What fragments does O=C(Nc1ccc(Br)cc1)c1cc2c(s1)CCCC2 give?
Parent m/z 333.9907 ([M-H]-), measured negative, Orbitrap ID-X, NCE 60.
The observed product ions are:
137.0427 (1.00)
135.0272 (0.03)
133.0114 (0.06)
111.0272 (0.02)
109.0113 (0.08)
82.9956 (0.03)
78.9185 (0.21)
